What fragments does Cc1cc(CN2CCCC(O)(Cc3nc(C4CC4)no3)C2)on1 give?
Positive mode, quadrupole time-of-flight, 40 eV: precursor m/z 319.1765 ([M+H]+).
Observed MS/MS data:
m/e	Abundance
96.0447	83
96.0812	16
108.0813	10
110.0965	7
111.0919	7
112.0763	31
134.0963	16
136.0771	6
149.0716	7
151.0873	7
191.1185	100
195.1136	6
206.1297	6
217.0980	5
218.1299	18
236.1402	9
CCS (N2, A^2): 176.1
